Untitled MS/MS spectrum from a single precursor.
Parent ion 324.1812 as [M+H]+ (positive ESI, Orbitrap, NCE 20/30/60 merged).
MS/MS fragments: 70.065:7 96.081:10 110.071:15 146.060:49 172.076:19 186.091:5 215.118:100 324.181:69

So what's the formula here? C18H21N5O. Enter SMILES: c1ccc2oc(C3CCCN(Cc4nnc5n4CCC5)C3)nc2c1.
